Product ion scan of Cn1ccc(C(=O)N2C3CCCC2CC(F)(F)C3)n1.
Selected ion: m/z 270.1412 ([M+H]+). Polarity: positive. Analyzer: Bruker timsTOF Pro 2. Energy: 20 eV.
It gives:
- major (above 30% of base peak): 109.0399 [C5H5N2O+]; 250.1355 [C13H17FN3O+]; 270.1419 [C13H18F2N3O+]
- moderate (5-30%): 230.1295 [C13H16N3O+]
- minor (below 5%): 125.0763 [C8H10F+]; 126.0664 [C5H8N3O+]
